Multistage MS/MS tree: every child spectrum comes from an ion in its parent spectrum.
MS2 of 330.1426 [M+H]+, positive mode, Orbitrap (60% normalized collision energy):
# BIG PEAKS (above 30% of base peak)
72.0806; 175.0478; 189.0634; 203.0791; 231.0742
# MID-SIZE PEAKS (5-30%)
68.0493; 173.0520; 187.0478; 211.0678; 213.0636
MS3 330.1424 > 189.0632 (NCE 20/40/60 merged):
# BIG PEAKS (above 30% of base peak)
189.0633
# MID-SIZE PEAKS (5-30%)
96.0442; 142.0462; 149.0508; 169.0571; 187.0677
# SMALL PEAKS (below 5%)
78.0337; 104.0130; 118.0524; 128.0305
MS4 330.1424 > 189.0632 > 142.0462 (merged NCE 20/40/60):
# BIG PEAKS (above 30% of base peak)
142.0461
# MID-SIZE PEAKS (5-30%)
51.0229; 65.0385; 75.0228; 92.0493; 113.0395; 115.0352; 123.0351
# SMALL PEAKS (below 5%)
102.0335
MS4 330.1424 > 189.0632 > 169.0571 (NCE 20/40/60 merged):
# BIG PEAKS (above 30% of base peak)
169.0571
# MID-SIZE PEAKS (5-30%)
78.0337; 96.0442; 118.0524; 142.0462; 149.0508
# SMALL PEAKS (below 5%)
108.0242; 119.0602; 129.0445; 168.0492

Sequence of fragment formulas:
C15H19F3N3O2+ -(C7H11NO2)-> C8H8F3N2+ -(CH2FN)-> C7H6F2N+
C15H19F3N3O2+ -(C7H11NO2)-> C8H8F3N2+ -(FH)-> C8H7F2N2+
What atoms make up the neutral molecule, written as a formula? C15H18F3N3O2
Enter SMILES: O=C(C1CN(c2cccc(C(F)(F)F)n2)CCO1)N1CCCC1
Best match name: 2-(pyrrolidine-1-carbonyl)-4-[6-(trifluoromethyl)pyridin-2-yl]morpholine
